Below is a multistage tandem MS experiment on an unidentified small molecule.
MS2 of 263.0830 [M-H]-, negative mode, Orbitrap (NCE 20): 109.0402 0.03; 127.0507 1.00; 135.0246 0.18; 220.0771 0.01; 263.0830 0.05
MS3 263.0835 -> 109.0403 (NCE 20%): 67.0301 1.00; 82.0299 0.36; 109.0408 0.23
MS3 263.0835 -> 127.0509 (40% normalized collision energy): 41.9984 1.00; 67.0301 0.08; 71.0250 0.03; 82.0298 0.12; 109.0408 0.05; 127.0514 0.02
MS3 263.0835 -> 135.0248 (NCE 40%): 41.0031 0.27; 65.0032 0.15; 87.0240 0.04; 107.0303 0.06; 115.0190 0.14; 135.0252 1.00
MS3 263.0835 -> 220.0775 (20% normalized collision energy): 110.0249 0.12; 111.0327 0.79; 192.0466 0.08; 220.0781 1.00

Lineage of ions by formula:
C13H12FN2O3- -(C8H7FO2)-> C5H5N2O-
C13H12FN2O3- -(C8H5FO)-> C5H7N2O2-
C13H12FN2O3- -(C5H8N2O2)-> C8H4FO-
C13H12FN2O3- -(CHNO)-> C12H11FNO2-
Question: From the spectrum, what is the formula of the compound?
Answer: C13H13FN2O3
Question: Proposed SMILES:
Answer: O=C1CCC(NC(=O)Cc2ccc(F)cc2)C(=O)N1
